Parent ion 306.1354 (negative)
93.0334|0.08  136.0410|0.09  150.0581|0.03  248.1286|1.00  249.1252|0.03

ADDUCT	[M-H]-
FORMULA	C16H21NO5
SMILES	CC1(C)OCCC1CNC(=O)c1cccc(OCC(=O)O)c1
INSTRUMENT	Bruker timsTOF Pro 2
COLLISION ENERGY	40 eV
CCS	183.4
